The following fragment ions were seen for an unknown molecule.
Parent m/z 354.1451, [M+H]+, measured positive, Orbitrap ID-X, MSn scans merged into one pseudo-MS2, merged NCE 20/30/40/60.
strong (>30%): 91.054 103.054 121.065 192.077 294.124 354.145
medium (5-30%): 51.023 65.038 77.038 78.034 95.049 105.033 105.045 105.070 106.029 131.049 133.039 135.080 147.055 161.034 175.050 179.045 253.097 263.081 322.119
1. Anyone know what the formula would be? C19H19N3O4
2. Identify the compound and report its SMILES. COC(=O)C(Cc1ccccc1)NC(=O)c1cc(C)nc2onc(C)c12
